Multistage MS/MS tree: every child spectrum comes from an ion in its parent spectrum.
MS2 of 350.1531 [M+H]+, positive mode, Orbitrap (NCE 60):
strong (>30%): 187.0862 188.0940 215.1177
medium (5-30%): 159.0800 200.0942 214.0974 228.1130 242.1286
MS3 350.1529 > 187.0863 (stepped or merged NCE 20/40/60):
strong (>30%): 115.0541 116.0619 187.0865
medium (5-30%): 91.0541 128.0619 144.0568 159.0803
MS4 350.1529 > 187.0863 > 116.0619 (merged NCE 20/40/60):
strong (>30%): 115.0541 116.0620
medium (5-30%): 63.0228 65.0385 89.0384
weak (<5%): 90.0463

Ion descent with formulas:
C17H24N3O3S+ -(C6H13NO2S)-> C11H11N2O+
Q: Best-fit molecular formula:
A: C17H23N3O3S
Q: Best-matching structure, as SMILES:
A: c1ccc(OC)cc1-c1cc2n(n1)CCCN(S(=O)(=O)CCC)C2
Q: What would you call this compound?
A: 2-(3-METHOXYPHENYL)-5-(PROPANE-1-SULFONYL)-4H,5H,6H,7H,8H-PYRAZOLO[1,5-A][1,4]DIAZEPINE
